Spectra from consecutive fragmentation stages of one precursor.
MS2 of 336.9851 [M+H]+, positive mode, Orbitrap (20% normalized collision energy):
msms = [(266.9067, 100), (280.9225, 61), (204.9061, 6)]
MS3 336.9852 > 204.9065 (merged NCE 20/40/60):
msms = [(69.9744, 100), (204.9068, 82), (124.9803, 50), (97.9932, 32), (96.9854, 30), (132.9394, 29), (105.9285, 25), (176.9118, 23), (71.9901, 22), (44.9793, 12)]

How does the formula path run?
C10H14BrN2O4S+ -(C6H12O3)-> C4H2BrN2OS+
1. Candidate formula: C10H13BrN2O4S
2. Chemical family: Organoheterocyclic compounds > Azoles > Thiazoles
3. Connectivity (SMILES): COC(=O)c1nc(NC(=O)OC(C)(C)C)sc1Br
